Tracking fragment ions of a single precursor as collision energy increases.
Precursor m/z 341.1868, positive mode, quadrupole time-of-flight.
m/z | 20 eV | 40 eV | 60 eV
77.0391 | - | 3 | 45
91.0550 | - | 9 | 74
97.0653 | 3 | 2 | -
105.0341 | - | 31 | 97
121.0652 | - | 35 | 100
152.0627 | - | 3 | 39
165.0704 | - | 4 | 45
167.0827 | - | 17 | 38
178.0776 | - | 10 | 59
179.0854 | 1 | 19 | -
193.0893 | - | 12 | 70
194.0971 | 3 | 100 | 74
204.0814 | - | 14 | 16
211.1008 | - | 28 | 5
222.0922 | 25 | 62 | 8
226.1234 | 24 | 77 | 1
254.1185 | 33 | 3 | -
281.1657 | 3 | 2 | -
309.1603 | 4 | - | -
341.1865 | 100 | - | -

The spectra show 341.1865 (C20H25N2O3+) as the strongest signal at low energy, with 121.0652 (C8H9O+) taking its place at high energy.
- Which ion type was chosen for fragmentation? [M+H]+
- Fragment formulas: 254.1185 C16H16NO2+, 226.1234 C15H16NO+, 222.0922 C15H12NO+, 211.1008 C14H13NO+, 204.0814 C15H10N+, 194.0971 C14H12N+, 193.0893 C14H11N+, 121.0652 C8H9O+
- Empirical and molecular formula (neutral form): C20H24N2O3
- SMILES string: COC(C(=O)Nc1cccc(CN2CCOCC2)c1)c1ccccc1
